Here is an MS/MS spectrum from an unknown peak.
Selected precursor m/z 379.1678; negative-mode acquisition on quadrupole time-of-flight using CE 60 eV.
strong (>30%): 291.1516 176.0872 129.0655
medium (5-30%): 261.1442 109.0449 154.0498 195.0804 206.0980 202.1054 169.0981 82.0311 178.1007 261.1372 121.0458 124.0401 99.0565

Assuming [M+HCOO]-, what neutral mass results? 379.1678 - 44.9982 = 334.1696 Da.
Taking C18H23FN2O3 from the 38 candidates at 10 ppm (+1.0 ppm error, RDBE 8).
With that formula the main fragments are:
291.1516 C16H20FN2O2-, loss of C3H4O3
195.0804 C14H11O-, loss of C5H13FN2O4
176.0872 C11H11FN-, loss of C8H13NO5
169.0981 C8H13N2O2-, loss of C11H11FO3
154.0498 C7H8NO3-, loss of C12H16FNO2
129.0655 C5H9N2O2-, loss of C14H15FO3
109.0449 C7H6F-, loss of C12H18N2O5
Putative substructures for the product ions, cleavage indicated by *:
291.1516 *N1CCOCC1C(=O)NC1CCCC1c1ccc(F)cc1
176.0872 *NC1CCCC1c1ccc(F)cc1
154.0498 *C(=O)C1COCCN1C(C)=O
129.0655 *NC(=O)C1COCCN1*
Hence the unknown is CC(=O)N1CCOCC1C(=O)NC1CCCC1c1ccc(F)cc1, corresponding to C18H23FN2O3.
